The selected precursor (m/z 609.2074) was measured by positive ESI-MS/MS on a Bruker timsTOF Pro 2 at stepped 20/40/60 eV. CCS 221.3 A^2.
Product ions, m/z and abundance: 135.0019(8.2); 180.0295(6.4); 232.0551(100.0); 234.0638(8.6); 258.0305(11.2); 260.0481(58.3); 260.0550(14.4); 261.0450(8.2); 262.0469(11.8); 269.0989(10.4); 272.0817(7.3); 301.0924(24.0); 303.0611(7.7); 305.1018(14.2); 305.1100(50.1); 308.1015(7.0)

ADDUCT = [2M+H]+
FORMULA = C14H16N4O2S
GROUPS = amide, pyrrolidine, thiophene, pyrimidine
SMILES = CN(C)C(=O)C1CCCN1C(=O)c1ncnc2ccsc12
